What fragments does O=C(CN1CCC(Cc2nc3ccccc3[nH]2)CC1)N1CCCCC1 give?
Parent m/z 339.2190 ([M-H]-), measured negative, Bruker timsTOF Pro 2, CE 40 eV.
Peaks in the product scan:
130.0534 14
131.0615 29
143.0615 8
157.0772 5
226.1358 100
227.1439 2
339.2197 100
